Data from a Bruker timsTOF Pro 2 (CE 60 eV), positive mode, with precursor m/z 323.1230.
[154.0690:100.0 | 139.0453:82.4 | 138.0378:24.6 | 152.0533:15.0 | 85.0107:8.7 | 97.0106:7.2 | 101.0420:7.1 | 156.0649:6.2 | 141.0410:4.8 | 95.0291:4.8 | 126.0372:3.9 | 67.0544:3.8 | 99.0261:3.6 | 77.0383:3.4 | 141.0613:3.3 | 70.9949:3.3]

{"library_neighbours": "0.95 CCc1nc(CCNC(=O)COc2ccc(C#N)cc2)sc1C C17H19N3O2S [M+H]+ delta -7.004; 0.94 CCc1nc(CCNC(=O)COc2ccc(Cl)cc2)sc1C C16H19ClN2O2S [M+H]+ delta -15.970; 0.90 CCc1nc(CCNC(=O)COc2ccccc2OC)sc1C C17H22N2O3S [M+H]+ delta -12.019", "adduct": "[M+H]+", "candidate_formulas": "C7H21F2N6O2PS (+1.5 ppm), C16H19FN2O2S (+1.9 ppm), C11H15ClN10 (-3.9 ppm); 57 CHNOPSFCl formulas within 10 ppm", "formula": "C16H19FN2O2S", "precursor_ion": "C16H20FN2O2S+", "diagnostic_ions": "77.0383 = phenyl", "groups": "amide; benzene ring; thiazole; aryl fluoride", "smiles": "CCc1nc(CCNC(=O)COc2ccccc2F)sc1C"}
